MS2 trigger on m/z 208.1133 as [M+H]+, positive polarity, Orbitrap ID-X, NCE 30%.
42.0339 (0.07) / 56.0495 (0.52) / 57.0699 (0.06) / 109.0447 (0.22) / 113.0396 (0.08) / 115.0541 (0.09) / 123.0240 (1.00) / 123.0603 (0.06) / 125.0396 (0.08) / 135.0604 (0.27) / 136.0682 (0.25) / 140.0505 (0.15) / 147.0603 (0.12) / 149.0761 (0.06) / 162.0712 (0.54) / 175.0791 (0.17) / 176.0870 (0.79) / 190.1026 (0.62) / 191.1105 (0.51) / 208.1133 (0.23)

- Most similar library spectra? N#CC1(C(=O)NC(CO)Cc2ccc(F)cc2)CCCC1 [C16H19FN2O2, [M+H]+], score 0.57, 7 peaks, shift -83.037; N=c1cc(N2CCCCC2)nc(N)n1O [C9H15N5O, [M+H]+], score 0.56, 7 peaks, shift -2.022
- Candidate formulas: C12H14FNO (+0.4 ppm)
- From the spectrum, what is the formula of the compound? C12H14FNO
- Which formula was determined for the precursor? C12H15FNO+
- Parent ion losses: H2O (water) to 190.1026
- Which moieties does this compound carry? benzene ring, aryl fluoride
- Structure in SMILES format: c1cc(F)ccc1C=C(C)C(CC)=NO
